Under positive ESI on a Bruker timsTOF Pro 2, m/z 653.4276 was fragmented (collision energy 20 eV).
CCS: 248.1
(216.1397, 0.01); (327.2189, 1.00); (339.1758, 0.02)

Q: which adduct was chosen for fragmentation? [2M+H]+. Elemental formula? C19H26N4O. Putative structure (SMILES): CC1(c2ccccc2)CCCN(C(=O)NCCc2cn[nH]c2)CC1.
